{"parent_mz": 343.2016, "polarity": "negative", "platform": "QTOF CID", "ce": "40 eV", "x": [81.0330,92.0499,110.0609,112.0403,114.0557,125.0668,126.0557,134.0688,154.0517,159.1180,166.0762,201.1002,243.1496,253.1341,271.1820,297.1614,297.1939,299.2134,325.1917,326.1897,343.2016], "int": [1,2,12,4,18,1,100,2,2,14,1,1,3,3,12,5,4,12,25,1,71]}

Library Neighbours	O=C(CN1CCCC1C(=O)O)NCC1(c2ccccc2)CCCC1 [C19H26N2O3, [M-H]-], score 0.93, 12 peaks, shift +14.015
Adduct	[M-H]-
Candidate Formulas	C20H28N2O3 (-3.2 ppm), C18H33O4P (-8.0 ppm), C19H33ClO3 (-8.6 ppm); 27 CHNOPSFCl formulas within 10 ppm
Formula	C20H28N2O3
Precursor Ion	C20H27N2O3-
Rdbe	8
Smiles	O=C(CN1CCCC1C(=O)O)NCC1(c2ccccc2)CCCCC1
Name	(2R)-1-({[(1-phenylcyclohexyl)methyl]carbamoyl}methyl)pyrrolidine-2-carboxylic acid
